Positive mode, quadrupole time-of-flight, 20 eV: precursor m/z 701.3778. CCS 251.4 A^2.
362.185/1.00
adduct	[2M+Na]+
formula	C20H25N3O2
fragments	362.185 C20H25N3NaO2+
